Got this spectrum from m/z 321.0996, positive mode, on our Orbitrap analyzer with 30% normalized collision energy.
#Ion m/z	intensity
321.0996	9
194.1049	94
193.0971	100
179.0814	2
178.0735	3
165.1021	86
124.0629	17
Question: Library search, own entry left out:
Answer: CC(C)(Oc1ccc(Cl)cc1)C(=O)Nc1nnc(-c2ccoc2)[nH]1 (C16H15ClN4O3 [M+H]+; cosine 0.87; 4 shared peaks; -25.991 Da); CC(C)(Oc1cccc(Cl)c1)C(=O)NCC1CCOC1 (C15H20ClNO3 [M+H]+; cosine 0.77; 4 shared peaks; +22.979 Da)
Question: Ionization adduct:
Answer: [M+H]+
Question: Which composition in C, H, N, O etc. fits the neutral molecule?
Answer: C16H17ClN2O3
Question: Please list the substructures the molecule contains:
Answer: amide; methoxy; benzene ring; pyridine; aryl chloride
Question: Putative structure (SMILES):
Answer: COc1ccc(NC(=O)C(C)(C)Oc2ccc(Cl)cc2)cn1
